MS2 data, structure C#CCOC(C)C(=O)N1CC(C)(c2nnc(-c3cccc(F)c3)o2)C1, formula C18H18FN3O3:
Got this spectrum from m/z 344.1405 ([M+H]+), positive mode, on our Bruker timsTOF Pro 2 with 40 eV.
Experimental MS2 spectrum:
83.049/2; 95.029/3; 122.041/10; 123.025/8; 162.072/19; 177.083/22; 205.078/100
